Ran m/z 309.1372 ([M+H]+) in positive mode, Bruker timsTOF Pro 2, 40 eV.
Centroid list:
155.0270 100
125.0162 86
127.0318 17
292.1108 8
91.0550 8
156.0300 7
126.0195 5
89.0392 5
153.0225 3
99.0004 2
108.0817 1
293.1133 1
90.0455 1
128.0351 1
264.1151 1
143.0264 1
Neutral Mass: 308.1292
Precursor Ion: C16H22ClN2O2+
Fragments: 292.1108 C16H19ClNO2+, 155.0270 C8H8ClO+, 127.0318 C7H8Cl+, 125.0162 C7H6Cl+, 91.0550 C7H7+
Neutral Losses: H3N (ammonia) to 292.1108
Diagnostic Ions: 125.0162 = chlorobenzyl; 91.0550 = benzyl/tropylium
Formula: C16H21ClN2O2
Rdbe: 7
Groups: amide; methoxy; tertiary amine; benzene ring; pyrrolidine; aryl chloride
Smiles: COc1ccc(Cl)cc1CN1CC2CCCC2(C(N)=O)C1
